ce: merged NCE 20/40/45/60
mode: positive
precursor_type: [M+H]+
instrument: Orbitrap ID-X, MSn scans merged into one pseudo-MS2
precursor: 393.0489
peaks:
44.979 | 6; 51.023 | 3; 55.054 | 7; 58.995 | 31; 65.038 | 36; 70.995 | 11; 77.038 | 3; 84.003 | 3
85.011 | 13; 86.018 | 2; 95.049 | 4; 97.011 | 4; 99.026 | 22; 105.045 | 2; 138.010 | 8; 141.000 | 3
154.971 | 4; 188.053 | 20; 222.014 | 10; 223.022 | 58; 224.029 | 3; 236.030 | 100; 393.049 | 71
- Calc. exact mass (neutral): 392.0420
- Precursor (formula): C18H18ClN2O2S2+
- Formula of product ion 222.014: C11H9ClNS+
- Loss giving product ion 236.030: C6H7NO2S
- Give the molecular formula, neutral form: C18H17ClN2O2S2
- Best-matching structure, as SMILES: c1cc(-c2nc(C)c(CCNS(=O)(=O)c3ccccc3)s2)ccc1Cl
